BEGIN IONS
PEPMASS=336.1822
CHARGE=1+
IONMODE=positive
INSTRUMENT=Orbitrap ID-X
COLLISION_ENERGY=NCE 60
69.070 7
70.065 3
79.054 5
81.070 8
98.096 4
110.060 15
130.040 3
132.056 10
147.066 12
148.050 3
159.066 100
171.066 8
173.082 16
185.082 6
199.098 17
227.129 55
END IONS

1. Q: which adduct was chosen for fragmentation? [M+H]+
2. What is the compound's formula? C19H21N5O
3. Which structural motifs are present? aniline nitrogen, pyridine, piperidine, pyrimidine
4. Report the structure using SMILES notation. Cc1cc(OCC2CCN(c3ncnc4ncccc34)CC2)ccn1
